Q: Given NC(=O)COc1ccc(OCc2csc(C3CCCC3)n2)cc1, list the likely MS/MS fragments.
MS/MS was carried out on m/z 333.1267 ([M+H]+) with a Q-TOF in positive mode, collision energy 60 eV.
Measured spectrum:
m/z 69.070 = 18 [C5H9+]; 70.995 = 100; 96.081 = 36; 98.006 = 13 [C4H4NS+]; 132.081 = 8; 138.038 = 9 [C7H8NS+]; 166.069 = 23 [C9H12NS+]; 167.076 = 27 [C9H13NS+]
CCS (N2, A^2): 172.8
